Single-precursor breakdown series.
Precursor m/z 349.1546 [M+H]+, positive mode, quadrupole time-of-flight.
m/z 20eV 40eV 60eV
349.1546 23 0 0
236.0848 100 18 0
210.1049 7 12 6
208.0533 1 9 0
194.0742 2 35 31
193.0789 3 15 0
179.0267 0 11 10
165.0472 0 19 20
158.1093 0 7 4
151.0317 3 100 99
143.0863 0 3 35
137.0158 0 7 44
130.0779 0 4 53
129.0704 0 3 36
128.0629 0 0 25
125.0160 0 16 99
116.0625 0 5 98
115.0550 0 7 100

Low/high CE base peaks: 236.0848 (C13H15ClNO+) / 115.0550 (C9H7+).
Assign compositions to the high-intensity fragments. 236.0848 C13H15ClNO+, 210.1049 C12H17ClN+, 194.0742 C11H13ClN+, 193.0789 C12H14Cl+, 165.0472 C10H10Cl+, 151.0317 C9H8Cl+, 143.0863 C11H11+, 137.0158 C8H6Cl+. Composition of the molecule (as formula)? C16H21ClN6O. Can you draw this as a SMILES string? c1cc(C2(C)CCN(C(=O)NCc3nnn(C)n3)CC2)ccc1Cl.
